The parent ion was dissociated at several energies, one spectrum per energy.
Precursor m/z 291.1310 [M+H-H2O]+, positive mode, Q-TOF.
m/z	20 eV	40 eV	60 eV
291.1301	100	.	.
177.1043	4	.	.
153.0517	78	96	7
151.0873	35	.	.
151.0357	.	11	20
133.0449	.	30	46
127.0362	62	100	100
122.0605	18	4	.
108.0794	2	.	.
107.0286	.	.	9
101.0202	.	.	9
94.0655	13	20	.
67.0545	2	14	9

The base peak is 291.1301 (C16H17F2N2O+) when the collision energy is low and 127.0362 (C7H5F2+) when it is high.
- Assign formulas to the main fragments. 153.0517 C9H7F2+; 151.0873 C8H11N2O+; 151.0357 C9H5F2+; 133.0449 C9H6F+; 127.0362 C7H5F2+; 122.0605 C7H8NO+; 94.0655 C6H8N+; 67.0545 C5H7+
- Which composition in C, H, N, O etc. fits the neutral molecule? C16H18F2N2O2
- Resolved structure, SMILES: N#CC1(C(=O)NCC(O)Cc2ccc(F)cc2F)CCCC1
